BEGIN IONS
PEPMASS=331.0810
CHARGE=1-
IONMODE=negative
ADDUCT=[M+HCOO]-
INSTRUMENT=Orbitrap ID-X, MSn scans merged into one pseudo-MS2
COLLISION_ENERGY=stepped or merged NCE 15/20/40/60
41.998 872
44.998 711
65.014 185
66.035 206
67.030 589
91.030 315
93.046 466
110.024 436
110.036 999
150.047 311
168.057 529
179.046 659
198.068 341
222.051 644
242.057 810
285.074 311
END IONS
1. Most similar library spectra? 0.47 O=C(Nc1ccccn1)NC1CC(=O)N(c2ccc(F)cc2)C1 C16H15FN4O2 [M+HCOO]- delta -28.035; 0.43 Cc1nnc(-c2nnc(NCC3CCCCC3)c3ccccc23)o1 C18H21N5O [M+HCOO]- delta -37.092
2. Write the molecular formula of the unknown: C9H11FN6O4
3. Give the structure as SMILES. c1cc(N)nc(=O)n1C1OC(CO)(N=[N+]=[N-])C(O)C1F
4. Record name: Azvudine
